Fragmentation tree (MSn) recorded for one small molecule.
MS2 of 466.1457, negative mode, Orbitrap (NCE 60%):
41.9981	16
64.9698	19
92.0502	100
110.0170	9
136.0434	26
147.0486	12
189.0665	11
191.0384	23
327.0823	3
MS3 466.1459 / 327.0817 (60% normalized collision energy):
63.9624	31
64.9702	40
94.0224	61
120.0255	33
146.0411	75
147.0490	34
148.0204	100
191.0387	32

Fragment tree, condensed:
C21H25FN3O6S-, minus C7H9NO2 gives C14H16FN2O4S-
1. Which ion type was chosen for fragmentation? [M+HCOO]-
2. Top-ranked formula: C20H24FN3O4S
3. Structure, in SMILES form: CCN(CC)S(=O)(=O)c1cc(C(=O)NC(C)C(=O)Nc2ccccc2)ccc1F
